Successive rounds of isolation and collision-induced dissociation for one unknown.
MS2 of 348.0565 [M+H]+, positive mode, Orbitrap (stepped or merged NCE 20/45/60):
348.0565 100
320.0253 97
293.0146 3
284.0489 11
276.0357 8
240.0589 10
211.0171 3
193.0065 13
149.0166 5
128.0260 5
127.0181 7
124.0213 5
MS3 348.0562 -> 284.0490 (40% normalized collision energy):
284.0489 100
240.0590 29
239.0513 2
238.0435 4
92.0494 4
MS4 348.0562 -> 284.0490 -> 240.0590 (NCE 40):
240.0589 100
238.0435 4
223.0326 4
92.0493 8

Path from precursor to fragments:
C16H15ClN3O2S+ -(C2H5Cl)-> C14H10N3O2S+ -(CO2)-> C13H10N3S+
Neutral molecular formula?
C16H14ClN3O2S
Structure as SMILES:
CCOC(=O)c1sc2ncnc(Nc3ccc(Cl)cc3)c2c1C
